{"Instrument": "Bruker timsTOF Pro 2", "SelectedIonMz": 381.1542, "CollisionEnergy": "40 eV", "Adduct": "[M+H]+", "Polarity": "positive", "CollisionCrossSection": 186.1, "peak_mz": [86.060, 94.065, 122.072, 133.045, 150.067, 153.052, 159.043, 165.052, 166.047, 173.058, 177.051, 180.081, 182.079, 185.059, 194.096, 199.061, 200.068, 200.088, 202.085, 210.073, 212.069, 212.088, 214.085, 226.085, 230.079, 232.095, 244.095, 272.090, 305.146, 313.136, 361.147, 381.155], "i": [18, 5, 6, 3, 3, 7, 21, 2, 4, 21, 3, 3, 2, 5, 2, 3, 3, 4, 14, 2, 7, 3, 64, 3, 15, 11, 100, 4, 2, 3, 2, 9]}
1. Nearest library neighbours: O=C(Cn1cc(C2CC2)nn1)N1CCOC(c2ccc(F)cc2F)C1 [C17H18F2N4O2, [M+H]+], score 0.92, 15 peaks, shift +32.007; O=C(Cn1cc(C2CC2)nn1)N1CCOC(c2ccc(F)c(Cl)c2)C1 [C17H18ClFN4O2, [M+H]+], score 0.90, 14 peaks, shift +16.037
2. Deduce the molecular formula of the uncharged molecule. C18H19F3N4O2
3. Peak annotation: 244.095 C12H13F3NO+; 173.058 C9H8F3+; 159.043 C8H6F3+
4. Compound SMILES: O=C(Cn1cc(C2CC2)nn1)N1CCOC(c2cccc(C(F)(F)F)c2)C1
